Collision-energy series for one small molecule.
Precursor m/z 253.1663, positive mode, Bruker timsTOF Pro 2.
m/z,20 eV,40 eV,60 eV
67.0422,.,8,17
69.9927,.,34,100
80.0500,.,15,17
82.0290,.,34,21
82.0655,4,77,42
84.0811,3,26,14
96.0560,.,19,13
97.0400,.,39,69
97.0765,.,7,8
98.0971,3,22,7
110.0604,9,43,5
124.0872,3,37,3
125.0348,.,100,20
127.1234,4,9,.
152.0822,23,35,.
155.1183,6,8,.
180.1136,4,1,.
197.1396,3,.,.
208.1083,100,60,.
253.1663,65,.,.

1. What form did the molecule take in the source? [M+H]+
2. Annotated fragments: 208.1083 C10H14N3O2+, 152.0822 C7H10N3O+, 125.0348 C5H5N2O2+, 124.0872 C6H10N3+, 110.0604 C6H8NO+, 98.0971 C6H12N+, 97.0400 C4H5N2O+, 96.0560 C4H6N3+
3. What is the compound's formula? C12H20N4O2
4. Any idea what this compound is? 1-(5-ethyl-1,2,4-oxadiazole-3-carbonyl)-N,N-dimethylpiperidin-3-amine
5. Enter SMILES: CCc1nc(C(=O)N2CCCC(N(C)C)C2)no1
